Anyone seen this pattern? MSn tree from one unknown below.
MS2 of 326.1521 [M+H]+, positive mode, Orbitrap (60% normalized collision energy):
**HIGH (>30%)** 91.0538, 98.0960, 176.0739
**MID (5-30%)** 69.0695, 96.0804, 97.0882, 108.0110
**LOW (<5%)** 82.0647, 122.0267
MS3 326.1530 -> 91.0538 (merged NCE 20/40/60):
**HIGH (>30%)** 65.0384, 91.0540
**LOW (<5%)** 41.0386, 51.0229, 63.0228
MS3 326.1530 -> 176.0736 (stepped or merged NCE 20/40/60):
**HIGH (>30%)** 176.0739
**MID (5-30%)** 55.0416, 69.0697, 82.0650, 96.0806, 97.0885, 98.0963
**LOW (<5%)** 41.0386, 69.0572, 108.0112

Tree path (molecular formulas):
C15H24N3O3S+ -(C8H17N3O3S)-> C7H7+
C15H24N3O3S+ -(C8H10N2O)-> C7H14NO2S+
Question: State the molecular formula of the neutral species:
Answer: C15H23N3O3S
Question: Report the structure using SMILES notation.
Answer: C1CN(S(C)(=O)=O)CCC1CNC(=O)NCc1ccccc1
